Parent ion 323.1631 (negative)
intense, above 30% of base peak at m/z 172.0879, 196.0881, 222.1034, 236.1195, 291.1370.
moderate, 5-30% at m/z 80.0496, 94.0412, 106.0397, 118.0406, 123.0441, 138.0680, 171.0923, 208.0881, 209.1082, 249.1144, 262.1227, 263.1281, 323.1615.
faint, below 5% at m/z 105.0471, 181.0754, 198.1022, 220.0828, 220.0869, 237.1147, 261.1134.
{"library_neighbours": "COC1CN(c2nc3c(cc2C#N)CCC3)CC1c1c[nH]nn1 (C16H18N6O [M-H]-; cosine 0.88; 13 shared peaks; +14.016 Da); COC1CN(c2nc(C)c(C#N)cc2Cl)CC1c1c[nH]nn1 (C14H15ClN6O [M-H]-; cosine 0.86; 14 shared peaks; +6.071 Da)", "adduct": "[M-H]-", "neutral_mass": "324.1699", "candidate_formulas": "C17H20N6O (+1.6 ppm), C9H21F5N6O (+2.1 ppm), C11H25ClN6O3 (+8.4 ppm); 35 CHNOPSFCl formulas within 10 ppm", "formula": "C17H20N6O", "fragments": "236.1195 C15H14N3-; 196.0881 C12H10N3-; 172.0879 C10H10N3-", "smiles": "COC1CN(c2nc3c(cc2C#N)CCCC3)CC1c1c[nH]nn1", "instrument": "Bruker timsTOF Pro 2", "collision_energy": "40 eV", "ccs": "188.8"}
